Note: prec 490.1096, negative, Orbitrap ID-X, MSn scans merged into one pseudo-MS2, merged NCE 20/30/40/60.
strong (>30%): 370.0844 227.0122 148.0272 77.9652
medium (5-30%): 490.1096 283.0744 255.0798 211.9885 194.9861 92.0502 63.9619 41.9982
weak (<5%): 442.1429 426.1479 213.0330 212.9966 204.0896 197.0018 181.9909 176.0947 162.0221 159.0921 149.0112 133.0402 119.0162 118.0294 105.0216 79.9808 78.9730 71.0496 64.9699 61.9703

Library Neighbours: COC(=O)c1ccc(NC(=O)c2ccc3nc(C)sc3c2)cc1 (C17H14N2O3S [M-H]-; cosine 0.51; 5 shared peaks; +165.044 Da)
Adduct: [M-H]-
Neutral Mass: 491.1185
Formula: C22H25N3O6S2
Rdbe: 12
Groups: lactam, methoxy, sulfonamide, benzene ring, indole
Smiles: COc1ccc(N2C(=O)C(C)(C)CS2(=O)=O)cc1S(=O)(=O)NCCc1c[nH]c2ccccc12
